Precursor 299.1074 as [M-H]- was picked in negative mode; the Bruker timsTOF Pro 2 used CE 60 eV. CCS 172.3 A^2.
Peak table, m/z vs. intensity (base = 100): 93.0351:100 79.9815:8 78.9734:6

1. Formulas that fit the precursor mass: C13H20N2O4S (+1.0 ppm), C14H13FN6O (+4.0 ppm), C17H12N6 (+7.8 ppm); 45 CHNOPSFCl formulas within 10 ppm
2. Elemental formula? C13H20N2O4S
3. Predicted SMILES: O=S(N)(=O)C1CCN(CC(O)COc2ccccc2)C1
4. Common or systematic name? 1-(2-hydroxy-3-phenoxypropyl)pyrrolidine-3-sulfonamide
